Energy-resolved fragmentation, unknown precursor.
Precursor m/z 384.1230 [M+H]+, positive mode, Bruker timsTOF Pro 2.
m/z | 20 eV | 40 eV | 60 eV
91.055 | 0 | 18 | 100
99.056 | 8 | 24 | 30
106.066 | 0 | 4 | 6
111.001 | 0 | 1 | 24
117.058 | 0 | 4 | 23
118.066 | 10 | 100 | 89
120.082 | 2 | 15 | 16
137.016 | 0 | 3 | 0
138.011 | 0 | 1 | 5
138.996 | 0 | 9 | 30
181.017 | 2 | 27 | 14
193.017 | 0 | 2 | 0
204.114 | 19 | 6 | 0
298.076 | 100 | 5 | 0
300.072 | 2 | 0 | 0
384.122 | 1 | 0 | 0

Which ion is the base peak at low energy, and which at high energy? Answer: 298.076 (C16H13ClN3O+) and 91.055 (C7H7+), respectively.
fragments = 298.076 C16H13ClN3O+; 181.017 C8H6ClN2O+; 120.082 C8H10N+; 118.066 C8H8N+; 117.058 C8H7N+; 111.001 C6H4Cl+; 99.056 C4H7N2O+; 91.055 C7H7+
formula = C19H18ClN5O2
smiles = O=C1NCCN1Cc1ccccc1NCc1nnc(-c2cccc(Cl)c2)o1
